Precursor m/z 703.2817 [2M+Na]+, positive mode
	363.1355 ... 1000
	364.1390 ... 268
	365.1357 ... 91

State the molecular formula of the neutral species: C16H24N2O4S. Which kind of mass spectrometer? Bruker timsTOF Pro 2. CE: 20 eV. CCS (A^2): 250.3.
